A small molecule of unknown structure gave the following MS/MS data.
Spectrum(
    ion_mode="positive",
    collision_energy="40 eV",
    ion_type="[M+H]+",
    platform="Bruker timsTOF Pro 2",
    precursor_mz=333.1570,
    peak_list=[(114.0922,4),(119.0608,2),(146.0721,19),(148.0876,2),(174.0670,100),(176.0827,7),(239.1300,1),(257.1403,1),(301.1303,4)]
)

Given [M+H]+, one obtains M = 333.1570 - 1.0073 = 332.1497 Da.
Formula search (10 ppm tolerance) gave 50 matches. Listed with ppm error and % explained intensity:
C13H21FN4O5 +0.4 ppm, 100%
C14H25N2O5P -1.2 ppm, 100%
C16H20N4O4 +3.8 ppm, 100%
Tied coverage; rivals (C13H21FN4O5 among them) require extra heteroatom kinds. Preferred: C16H20N4O4, +3.8 ppm, RDBE 9.
How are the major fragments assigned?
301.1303 C15H17N4O3+, loss of methanol (CH4O)
176.0827 C9H10N3O+, loss of C7H11NO3
174.0670 C9H8N3O+, loss of C7H13NO3
146.0721 C8H8N3+, loss of C8H13NO4
114.0922 C6H12NO+, loss of C10H9N3O3
Thus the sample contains 1-{1,3-dimethyl-1H-pyrazolo[3,4-b]pyridine-5-carbonyl}-2-(methoxymethyl)pyrrolidine-2-carboxylic acid (C16H20N4O4), drawn as C(=O)(c1cnc2c(c1)c(C)nn2C)N1CCCC1(COC)C(=O)O.
